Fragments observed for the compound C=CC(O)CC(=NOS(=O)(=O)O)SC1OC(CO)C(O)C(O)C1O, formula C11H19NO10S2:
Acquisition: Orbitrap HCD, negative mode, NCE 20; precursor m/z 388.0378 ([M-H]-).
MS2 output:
74.990 59 C2H3OS-
95.952 45 O4S-
96.959 470 HO4S-
135.970 39 C2H2NO4S-
146.027 25 C5H8NO2S-
195.032 40 C6H11O5S-
210.007 20
259.012 25
388.037 999 C11H18NO10S2-
